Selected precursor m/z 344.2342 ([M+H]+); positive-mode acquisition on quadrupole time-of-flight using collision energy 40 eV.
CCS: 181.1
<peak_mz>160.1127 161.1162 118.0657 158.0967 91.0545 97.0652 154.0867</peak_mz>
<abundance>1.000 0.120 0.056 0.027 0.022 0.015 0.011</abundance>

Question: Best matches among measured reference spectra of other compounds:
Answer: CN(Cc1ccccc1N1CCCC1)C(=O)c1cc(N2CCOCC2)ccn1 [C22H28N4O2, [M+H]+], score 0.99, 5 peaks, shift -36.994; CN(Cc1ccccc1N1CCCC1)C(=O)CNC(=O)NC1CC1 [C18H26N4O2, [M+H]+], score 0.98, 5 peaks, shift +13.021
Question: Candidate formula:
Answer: C20H29N3O2
Question: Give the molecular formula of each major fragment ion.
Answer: 160.1127 C11H14N+; 118.0657 C8H8N+
Question: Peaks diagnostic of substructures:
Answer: 91.0545 = benzyl/tropylium
Question: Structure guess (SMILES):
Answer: C(=O)(NCC(=O)N(C)Cc1ccccc1N1CCCC1)C1CCCC1
Question: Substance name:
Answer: 2-(cyclopentylformamido)-N-methyl-N-{[2-(pyrrolidin-1-yl)phenyl]methyl}acetamide
